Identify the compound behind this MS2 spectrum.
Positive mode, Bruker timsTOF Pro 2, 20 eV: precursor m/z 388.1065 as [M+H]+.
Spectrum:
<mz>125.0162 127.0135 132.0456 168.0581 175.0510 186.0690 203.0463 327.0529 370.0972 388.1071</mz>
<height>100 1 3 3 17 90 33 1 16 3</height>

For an [M+H]+ ion, the uncharged species has mass 388.1065 - 1.0073 = 387.0992 Da.
formula_candidates=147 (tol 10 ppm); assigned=C19H18ClN3O4; error=+1.7 ppm; rdbe=12
Candidate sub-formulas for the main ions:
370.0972 C19H17ClN3O3+, loss of water (H2O)
186.0690 C9H13ClNO+, loss of C10H6N2O3
175.0510 C9H7N2O2+, loss of C10H12ClNO2
125.0162 C7H6Cl+, loss of C12H13N3O4; chlorobenzyl
For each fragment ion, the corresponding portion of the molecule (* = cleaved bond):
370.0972 *CCN(Cc1ccc(Cl)cc1)C(=O)Cn1c(=O)[nH]c(=O)c2ccccc21
186.0690 *N(CCO)Cc1ccc(Cl)cc1
175.0510 *Cn1c(=O)[nH]c(=O)c2ccccc21
125.0162 *Cc1ccc(Cl)cc1
Solution: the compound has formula C19H18ClN3O4 and SMILES O=C(Cn1c(=O)[nH]c(=O)c2ccccc21)N(CCO)Cc1ccc(Cl)cc1.
